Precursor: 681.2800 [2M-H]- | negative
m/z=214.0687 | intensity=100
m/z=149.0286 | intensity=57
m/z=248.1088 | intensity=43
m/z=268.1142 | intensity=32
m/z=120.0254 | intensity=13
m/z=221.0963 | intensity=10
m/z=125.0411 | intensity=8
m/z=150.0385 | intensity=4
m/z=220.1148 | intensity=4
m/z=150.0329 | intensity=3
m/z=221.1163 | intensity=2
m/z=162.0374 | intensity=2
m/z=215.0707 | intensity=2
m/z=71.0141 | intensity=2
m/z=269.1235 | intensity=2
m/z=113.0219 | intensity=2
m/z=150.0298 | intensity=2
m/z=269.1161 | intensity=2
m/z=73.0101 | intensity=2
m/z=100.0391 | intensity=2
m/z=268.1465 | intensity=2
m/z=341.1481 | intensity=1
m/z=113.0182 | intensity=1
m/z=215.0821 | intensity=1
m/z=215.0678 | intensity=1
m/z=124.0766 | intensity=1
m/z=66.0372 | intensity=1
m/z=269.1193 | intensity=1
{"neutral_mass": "341.1439", "formula": "C17H21F2NO4", "precursor_ion": "C34H41F4N2O8-", "fragments": "268.1142 C17H15FNO-; 248.1088 C14H15FNO2-; 220.1148 C13H15FNO-; 214.0687 C10H10F2NO2-; 149.0286 C8H4FNO-; 120.0254 C7H3FN-", "rdbe": "7", "groups": "carboxylic acid; amide; benzene ring; aryl fluoride", "smiles": "O=C(O)CCN(Cc1cccc(F)c1F)C(=O)CC1CCOCC1", "instrument": "Bruker timsTOF Pro 2", "collision_energy": "60 eV", "ccs": "253.9"}
